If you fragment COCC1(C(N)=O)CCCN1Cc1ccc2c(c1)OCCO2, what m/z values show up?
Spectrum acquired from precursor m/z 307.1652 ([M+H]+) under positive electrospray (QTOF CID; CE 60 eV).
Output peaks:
77.0391 446
91.0548 147
93.0706 105
105.0340 266
121.0654 235
123.0446 849
131.0497 99
149.0602 999
